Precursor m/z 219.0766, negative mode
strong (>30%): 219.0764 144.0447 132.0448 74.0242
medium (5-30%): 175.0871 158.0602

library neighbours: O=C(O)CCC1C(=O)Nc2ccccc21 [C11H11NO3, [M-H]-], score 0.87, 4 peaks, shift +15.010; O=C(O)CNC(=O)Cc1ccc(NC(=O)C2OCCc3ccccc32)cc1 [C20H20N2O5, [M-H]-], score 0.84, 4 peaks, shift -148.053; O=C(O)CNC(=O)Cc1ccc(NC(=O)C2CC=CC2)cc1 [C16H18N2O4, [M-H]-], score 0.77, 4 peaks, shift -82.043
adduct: [M-H]-
formula: C11H12N2O3
fragments: 175.0871 C10H11N2O-; 158.0602 C10H8NO-; 144.0447 C9H6NO-; 132.0448 C8H6NO-; 74.0242 C2H4NO2-
class: Organoheterocyclic compounds > Indoles and derivatives > Tryptamines and derivatives
np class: Amino acids and Peptides; Small peptides
smiles: c12cc(O)ccc1[nH]cc2CC(N)C(=O)O
name: 5-hydroxy-L-tryptophan
reported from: Homo sapiens
instrument: Orbitrap ID-X
collision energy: NCE 20%
